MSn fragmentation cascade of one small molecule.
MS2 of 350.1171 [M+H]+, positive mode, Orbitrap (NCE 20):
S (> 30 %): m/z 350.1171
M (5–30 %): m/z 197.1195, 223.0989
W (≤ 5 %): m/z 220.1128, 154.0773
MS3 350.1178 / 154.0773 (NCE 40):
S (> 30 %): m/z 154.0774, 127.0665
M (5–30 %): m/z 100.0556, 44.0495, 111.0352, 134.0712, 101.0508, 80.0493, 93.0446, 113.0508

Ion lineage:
C16H18ClFN5O+, minus C9H9ClN2O gives C7H9FN3+
Which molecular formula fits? C16H17ClFN5O. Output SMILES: Cc1ncnc(N2CCN(C(=O)Nc3ccccc3Cl)CC2)c1F. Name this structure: N-(2-Chlorophenyl)-4-(5-fluoro-6-methylpyrimidin-4-yl)piperazine-1-carboxamide.
